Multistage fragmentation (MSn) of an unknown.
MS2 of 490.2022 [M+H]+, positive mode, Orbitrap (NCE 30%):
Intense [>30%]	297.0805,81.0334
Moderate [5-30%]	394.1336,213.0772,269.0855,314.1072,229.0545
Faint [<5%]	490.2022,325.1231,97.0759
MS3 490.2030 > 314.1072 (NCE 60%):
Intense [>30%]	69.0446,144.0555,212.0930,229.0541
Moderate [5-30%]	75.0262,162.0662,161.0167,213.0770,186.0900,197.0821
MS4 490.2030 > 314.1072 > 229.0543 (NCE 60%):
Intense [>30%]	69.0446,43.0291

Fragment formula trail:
C25H28N7O2S+ -(C10H12N2O)-> C15H16N5OS+ -(C4H7NO)-> C11H9N4S+
Question: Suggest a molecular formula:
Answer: C25H27N7O2S
Question: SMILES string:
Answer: O=C(NCc1ccco1)C(CC)Sc1nc2ccccc2c2nc(CCn3nc(C)cc3C)nn12
